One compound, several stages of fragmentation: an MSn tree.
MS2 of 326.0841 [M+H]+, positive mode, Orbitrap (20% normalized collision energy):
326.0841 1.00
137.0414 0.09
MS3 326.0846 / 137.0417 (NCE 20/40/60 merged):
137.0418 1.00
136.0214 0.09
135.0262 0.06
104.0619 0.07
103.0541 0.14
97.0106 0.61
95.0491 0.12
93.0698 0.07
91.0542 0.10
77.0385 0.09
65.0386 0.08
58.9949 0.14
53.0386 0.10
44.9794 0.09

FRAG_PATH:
C18H16NO3S+, minus C10H7NO3 gives C8H9S+
1. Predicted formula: C18H15NO3S
2. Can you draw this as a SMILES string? c1c(C(=O)N2CCC(c3cccs3)C2)oc2ccccc2c1=O
